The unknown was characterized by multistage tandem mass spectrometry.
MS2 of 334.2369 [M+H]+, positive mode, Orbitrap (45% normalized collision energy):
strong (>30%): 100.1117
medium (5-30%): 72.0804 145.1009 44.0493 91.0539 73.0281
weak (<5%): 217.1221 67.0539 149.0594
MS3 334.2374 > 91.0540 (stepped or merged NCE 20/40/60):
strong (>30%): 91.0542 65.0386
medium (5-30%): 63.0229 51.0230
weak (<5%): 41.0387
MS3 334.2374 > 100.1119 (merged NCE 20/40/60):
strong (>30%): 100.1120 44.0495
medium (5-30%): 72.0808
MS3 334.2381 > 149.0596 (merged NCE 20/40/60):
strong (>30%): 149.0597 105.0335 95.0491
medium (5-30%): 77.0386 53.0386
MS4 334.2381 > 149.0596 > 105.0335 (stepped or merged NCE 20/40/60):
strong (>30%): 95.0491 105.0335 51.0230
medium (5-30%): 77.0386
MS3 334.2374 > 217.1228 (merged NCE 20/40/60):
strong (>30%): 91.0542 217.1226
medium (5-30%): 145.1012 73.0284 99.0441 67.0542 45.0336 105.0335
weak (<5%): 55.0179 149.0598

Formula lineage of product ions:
C20H32NO3+ -(C13H25NO3)-> C7H7+
C20H32NO3+ -(C14H18O3)-> C6H14N+
C20H32NO3+ -(C11H23NO)-> C9H9O2+ -(C2H4O)-> C7H5O+
C20H32NO3+ -(C6H15NO)-> C14H17O2+
Question: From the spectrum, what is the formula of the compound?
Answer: C20H31NO3
Question: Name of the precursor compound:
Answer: carbetapentane
Question: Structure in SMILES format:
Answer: CCN(CC)CCOCCOC(=O)C1(c2ccccc2)CCCC1
